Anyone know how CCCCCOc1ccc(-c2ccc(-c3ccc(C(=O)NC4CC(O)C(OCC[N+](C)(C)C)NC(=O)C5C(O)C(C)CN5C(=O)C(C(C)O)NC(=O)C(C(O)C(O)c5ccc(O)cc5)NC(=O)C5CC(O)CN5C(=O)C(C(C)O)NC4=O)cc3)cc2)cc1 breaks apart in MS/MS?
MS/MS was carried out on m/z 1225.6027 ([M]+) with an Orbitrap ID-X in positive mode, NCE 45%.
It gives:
343.1706 12; 104.1069 100 = C5H14NO+; 86.0599 8; 60.0807 7 = C3H10N+
